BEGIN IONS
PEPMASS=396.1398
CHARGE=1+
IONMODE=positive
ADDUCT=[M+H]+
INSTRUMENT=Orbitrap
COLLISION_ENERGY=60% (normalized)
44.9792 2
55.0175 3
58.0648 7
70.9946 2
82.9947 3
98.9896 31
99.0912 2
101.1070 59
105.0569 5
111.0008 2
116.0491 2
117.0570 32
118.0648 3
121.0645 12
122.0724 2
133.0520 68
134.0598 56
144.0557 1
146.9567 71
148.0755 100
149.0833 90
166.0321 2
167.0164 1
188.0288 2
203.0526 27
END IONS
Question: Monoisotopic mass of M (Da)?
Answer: 395.1337
Question: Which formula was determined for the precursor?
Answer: C18H26N3O3S2+
Question: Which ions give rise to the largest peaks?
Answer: 149.0833 C9H11NO+, 148.0755 C9H10NO+, 146.9567 C4H3O2S2+
Question: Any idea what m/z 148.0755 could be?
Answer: C9H10NO+
Question: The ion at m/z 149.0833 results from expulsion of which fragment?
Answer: C9H15N2O2S2
Question: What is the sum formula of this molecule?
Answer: C18H25N3O3S2
Question: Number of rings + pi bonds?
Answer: 8
Question: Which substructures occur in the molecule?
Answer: methoxy; tertiary amine; sulfonamide; benzene ring; piperazine; thiophene
Question: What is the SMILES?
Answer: COc1ccc(C(CNS(=O)(=O)c2cccs2)N2CCN(C)CC2)cc1
